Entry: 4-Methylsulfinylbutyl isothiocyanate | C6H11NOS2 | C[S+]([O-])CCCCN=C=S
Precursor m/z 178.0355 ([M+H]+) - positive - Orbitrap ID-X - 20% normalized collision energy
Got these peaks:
strong (above 30% of base peak)	114.0371 [C5H8NS+]
medium (5-30%)	55.0541 [C4H7+] / 71.9901 [C2H2NS+] / 119.0524 [C5H11OS+]
weak (below 5%)	79.0210 [C2H7OS+]
